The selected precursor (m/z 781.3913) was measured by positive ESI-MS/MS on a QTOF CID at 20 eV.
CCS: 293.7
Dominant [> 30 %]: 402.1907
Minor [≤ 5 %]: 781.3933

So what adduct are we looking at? [2M+Na]+. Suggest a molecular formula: C21H25N5O2. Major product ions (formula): 402.1907 C21H25N5NaO2+.
